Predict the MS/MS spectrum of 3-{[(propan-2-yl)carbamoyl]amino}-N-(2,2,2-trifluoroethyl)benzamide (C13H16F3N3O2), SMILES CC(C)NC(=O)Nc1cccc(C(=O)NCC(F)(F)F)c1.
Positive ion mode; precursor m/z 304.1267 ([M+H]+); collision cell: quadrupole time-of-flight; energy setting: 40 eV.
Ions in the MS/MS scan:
- 77.039 (16),
- 90.034 (5),
- 92.050 (17),
- 94.065 (100),
- 103.019 (4),
- 106.010 (36),
- 118.029 (6),
- 120.045 (21),
- 126.017 (14),
- 146.024 (62),
- 163.052 (2),
- 174.053 (6),
- 202.048 (4),
- 217.059 (2),
- 219.075 (19),
- 225.048 (8),
- 245.054 (11)
